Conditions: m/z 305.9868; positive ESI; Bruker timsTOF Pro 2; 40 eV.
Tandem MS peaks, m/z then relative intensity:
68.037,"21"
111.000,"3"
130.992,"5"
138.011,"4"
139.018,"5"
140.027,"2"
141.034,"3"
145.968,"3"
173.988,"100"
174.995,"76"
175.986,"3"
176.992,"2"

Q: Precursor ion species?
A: [M+H]+
Q: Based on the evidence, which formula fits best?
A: C10H9Cl2N3O2S
Q: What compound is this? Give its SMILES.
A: CN(c1cc(Cl)cc(Cl)c1)S(=O)(=O)c1cn[nH]c1
Q: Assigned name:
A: N-(3,5-dichlorophenyl)-N-methyl-1H-pyrazole-4-sulfonamide
